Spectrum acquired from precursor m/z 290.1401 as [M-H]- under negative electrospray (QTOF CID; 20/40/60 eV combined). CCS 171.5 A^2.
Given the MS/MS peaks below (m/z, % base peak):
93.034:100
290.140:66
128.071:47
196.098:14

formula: C16H21NO4
precursor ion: C16H20NO4-
fragments: 196.098 C10H14NO3-, 128.071 C6H10NO2-, 93.034 C6H5O-
groups: carboxylic acid; amide; benzene ring; pyrrolidine
smiles: CC1(C(=O)O)CCN(C(=O)CCCOc2ccccc2)C1
